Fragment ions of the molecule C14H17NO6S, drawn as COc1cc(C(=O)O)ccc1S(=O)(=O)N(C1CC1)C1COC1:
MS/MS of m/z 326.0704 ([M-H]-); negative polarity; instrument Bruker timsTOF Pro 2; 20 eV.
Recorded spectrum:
# s 30-100%
282.0806 [C13H16NO4S-]
# m 5-30%
170.0046 [C7H6O3S-]; 176.0388 [C6H10NO3S-]; 326.0701 [C14H16NO6S-]
# w 0-5%
267.0574 [C12H13NO4S-]
CCS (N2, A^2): 177.4
